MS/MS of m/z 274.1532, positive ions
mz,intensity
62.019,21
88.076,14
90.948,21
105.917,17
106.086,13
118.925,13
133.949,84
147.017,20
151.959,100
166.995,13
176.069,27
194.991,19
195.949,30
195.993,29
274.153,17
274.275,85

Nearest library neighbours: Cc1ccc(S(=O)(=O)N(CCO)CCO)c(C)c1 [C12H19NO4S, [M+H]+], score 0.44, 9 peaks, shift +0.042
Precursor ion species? [M+Na]+
Write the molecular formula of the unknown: C13H21N3O2
IHD? 5
SMILES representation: CC(C)(C)c1noc(CCC(=O)N2CCCC2)n1
Which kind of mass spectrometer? Orbitrap ID-X
Energy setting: NCE 30
